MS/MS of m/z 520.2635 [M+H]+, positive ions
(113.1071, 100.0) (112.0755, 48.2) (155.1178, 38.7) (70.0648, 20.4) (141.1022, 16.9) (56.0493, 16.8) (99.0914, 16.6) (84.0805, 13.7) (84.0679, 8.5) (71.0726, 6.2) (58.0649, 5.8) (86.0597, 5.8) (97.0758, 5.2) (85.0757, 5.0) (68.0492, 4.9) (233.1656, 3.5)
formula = C25H32F3N7O2
precursor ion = C25H33F3N7O2+
smiles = CC(=O)N1CCN(CCOc2ccc(C3CCN(C4=Nn5c(nnc5C(F)(F)F)CC4)CC3)cc2)CC1
instrument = Orbitrap ID-X
collision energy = NCE 60
